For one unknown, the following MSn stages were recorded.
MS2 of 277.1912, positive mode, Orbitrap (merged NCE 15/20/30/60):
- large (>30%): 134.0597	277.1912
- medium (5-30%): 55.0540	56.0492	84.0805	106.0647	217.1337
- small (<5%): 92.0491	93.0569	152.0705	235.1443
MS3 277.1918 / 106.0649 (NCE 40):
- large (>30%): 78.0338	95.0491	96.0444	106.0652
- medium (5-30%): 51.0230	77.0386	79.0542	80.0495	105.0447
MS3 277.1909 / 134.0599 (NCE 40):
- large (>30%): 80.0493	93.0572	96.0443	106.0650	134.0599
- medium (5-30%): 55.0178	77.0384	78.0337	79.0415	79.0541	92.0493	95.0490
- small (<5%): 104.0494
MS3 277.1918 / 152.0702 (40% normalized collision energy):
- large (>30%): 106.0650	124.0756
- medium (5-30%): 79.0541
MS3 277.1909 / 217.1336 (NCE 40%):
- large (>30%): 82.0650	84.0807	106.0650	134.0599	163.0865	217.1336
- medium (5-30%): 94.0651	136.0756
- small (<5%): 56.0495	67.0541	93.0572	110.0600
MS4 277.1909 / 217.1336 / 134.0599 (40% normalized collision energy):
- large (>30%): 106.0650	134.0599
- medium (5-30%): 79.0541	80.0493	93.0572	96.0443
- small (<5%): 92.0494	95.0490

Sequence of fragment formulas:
C16H25N2O2+, minus C9H17NO2 gives C7H8N+
C16H25N2O2+, minus C8H17NO gives C8H8NO+
C16H25N2O2+, minus C8H15N gives C8H10NO2+
C16H25N2O2+, minus C3H8O gives C13H17N2O+, minus C5H9N gives C8H8NO+
- Adduct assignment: [M+H]+
- Formula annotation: C16H24N2O2
- Write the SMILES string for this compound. c1ccncc1CCC(=O)N1CCC(OC(C)C)CC1
